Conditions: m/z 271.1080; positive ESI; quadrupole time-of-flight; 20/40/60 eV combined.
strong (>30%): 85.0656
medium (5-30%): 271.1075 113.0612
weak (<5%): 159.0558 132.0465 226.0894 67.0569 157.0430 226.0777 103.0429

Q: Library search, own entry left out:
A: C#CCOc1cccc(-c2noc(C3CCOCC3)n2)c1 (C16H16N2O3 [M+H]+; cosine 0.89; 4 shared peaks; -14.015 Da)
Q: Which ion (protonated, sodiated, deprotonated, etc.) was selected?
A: [M+H]+
Q: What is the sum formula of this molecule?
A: C15H14N2O3
Q: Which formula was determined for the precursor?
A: C15H15N2O3+
Q: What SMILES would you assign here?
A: c1ccc2oc(-c3noc(C4CCOCC4)n3)cc2c1
